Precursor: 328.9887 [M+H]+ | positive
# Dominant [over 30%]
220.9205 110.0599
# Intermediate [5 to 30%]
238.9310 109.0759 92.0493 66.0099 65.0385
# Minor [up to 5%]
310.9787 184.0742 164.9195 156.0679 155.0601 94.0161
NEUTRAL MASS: 327.9821
FORMULA: C10H9IN4O
FRAGMENTS: 220.9205 C4H2IN2O+; 184.0742 C10H8N4+; 109.0759 C6H9N2+; 92.0493 C6H6N+
NAME: 4-iodo-N-(2-pyridinylmethyl)-1H-pyrazole-3-carboxamide
SMILES: O=C(NCc1ccccn1)c1[nH]ncc1I
INSTRUMENT: Orbitrap ID-X
COLLISION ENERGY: NCE 60%
